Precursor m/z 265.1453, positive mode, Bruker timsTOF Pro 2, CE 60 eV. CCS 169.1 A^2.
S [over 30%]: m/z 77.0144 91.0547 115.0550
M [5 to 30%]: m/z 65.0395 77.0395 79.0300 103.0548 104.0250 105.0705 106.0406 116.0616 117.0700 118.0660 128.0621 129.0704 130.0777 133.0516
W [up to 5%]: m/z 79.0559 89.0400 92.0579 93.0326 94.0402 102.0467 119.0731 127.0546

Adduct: [M+H]+
Which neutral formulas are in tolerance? C16H16N4 (+2.0 ppm), C8H20N6O2S (+4.5 ppm), C10H18F2N4O2 (-6.7 ppm); 13 CHNOPSFCl formulas within 10 ppm
Best-fit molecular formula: C16H16N4
What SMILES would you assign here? CC1(C)C(Nc2cnc(C#N)cn2)C1c1ccccc1
